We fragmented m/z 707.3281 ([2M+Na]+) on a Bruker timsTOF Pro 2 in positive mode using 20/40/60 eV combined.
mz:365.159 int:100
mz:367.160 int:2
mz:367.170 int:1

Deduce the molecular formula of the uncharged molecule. C18H22N4O3
Unsaturation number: 10
